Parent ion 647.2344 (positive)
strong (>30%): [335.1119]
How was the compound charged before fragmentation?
[2M+Na]+
Which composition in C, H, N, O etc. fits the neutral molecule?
C16H16N4O3
Main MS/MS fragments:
335.1119 C16H16N4NaO3+
MS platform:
Bruker timsTOF Pro 2
Energy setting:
20 eV
Collision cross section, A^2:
255.0
